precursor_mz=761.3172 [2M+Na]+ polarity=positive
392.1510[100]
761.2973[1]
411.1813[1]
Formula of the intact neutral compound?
C19H23N5OS
What's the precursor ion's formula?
C38H46N10NaO2S2+
Instrument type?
Bruker timsTOF Pro 2
Collision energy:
stepped 20/40/60 eV
CCS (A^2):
272.8
